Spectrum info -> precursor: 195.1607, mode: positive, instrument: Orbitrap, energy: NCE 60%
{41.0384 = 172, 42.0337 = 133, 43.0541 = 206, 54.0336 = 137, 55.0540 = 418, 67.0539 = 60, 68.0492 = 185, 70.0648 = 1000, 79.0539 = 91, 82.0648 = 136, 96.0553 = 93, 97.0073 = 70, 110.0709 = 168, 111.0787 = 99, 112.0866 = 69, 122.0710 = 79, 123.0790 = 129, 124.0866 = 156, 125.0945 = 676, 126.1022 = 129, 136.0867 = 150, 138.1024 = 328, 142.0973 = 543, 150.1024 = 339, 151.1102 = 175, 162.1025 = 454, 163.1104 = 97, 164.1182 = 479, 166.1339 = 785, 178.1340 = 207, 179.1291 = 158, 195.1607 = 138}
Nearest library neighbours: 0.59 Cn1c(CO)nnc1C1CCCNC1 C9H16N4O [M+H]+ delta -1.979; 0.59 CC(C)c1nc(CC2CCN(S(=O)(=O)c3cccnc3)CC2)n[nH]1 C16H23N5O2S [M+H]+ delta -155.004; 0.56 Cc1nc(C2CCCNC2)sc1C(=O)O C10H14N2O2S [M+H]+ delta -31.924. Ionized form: [M+H]+. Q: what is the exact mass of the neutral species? 194.1531. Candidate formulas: C10H18N4 (+1.4 ppm), C7H19FN4O (-4.5 ppm). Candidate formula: C10H18N4. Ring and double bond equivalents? 4. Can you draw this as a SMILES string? n1nc(C(C)C)n2c1CCC(CN)C2.
